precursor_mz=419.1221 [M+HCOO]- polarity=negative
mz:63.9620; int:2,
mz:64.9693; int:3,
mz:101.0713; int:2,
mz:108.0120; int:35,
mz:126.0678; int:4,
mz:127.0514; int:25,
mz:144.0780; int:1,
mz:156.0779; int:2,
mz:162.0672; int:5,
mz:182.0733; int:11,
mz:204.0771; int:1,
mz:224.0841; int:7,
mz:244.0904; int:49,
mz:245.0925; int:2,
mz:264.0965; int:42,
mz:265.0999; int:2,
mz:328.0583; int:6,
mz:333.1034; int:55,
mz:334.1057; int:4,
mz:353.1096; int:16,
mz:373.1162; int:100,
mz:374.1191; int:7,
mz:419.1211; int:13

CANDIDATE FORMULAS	C18H28ClO2PS (+0.8 ppm), C12H21F3N4O4S (+0.9 ppm), C9H19F5N4O6 (+3.8 ppm); 114 CHNOPSFCl formulas within 10 ppm
FORMULA	C12H21F3N4O4S
SMILES	N(C)(C)S(=O)(=O)C1CN(C(=O)NCCNC(C)=O)CC1C(F)(F)F
INSTRUMENT	Bruker timsTOF Pro 2
COLLISION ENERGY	20/40/60 eV combined
CCS	183.5
